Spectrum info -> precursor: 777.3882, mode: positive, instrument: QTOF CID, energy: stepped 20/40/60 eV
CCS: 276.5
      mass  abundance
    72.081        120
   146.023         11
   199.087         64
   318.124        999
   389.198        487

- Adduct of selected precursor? [2M+H]+
- What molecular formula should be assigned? C23H24N4O2
- Parent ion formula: C46H49N8O4+
- Name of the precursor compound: 4-(3,5-dimethyl-1H-pyrazol-1-yl)-N-[2-(pyrrolidine-1-carbonyl)phenyl]benzamide
- Output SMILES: Cc1cc(C)n(-c2ccc(C(=O)Nc3ccccc3C(=O)N3CCCC3)cc2)n1
